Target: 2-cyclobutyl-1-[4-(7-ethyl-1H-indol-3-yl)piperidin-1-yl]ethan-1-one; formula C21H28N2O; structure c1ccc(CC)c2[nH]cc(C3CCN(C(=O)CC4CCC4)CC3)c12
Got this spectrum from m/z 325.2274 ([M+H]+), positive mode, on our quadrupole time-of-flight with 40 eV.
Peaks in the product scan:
| m/z | rel. int. |
|---|---|
| 84.0816 | 999 |
| 134.0971 | 117 |
| 146.0969 | 64 |
| 158.0977 | 169 |
| 171.1051 | 258 |
| 182.0970 | 44 |
| 183.1045 | 49 |
| 184.1121 | 154 |
| 200.1081 | 52 |
| 212.1439 | 162 |
| 227.1187 | 272 |
| 229.1706 | 433 |
CCS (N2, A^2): 189.7
